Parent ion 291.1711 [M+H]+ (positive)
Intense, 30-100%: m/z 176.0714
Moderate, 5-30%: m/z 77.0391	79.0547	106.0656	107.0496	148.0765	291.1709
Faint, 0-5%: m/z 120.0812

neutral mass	290.1630
candidate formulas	C16H22N2O3 (+2.7 ppm), C14H27O4P (-3.0 ppm), C15H27ClO3 (-3.6 ppm), C16H22F4 (-6.7 ppm); 15 CHNOPSFCl formulas within 10 ppm
formula	C16H22N2O3
precursor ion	C16H23N2O3+
fragments	176.0714 C10H10NO2+, 148.0765 C9H10NO+, 106.0656 C7H8N+, 79.0547 C6H7+, 77.0391 C6H5+
diagnostic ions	77.0391 = phenyl
groups	amide, benzene ring, morpholine
smiles	O=C(C)Nc1cc(C(=O)N2CC(C)OC(C)C2)ccc1C
instrument	Bruker timsTOF Pro 2
collision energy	20/40/60 eV combined
ccs	170.1
